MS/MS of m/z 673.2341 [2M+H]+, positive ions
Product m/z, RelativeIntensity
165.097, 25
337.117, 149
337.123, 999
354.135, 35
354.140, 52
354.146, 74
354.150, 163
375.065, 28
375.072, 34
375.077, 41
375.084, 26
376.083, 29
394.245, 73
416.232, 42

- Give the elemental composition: C16H20N2O4S
- Groups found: carboxylic acid, amide, thioether, benzene ring
- Which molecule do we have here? 3-{[(3-acetamido-4-methylphenyl)carbamoyl]methyl}thiolane-3-carboxylic acid
- Structure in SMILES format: CC(=O)Nc1cc(NC(=O)CC2(C(=O)O)CCSC2)ccc1C
- MS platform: Bruker timsTOF Pro 2
- Collision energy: 20 eV
- CCS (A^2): 258.6
